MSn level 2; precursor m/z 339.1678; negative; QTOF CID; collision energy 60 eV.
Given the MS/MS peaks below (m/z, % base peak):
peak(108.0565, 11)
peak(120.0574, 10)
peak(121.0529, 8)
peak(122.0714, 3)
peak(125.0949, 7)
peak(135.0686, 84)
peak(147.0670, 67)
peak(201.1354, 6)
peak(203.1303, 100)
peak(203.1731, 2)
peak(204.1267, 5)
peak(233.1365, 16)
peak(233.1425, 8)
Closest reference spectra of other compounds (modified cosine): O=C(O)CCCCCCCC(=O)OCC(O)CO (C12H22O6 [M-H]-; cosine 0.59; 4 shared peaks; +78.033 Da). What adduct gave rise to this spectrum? [M+HCOO]-. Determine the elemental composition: C14H22N4O3. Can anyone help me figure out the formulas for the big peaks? 203.1303 C11H15N4-; 147.0670 C7H7N4-; 135.0686 C6H7N4-. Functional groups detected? alcohol, piperidine, pyrimidine. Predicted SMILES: OCC1CCCN(c2cc(NC3COCC3O)ncn2)C1.
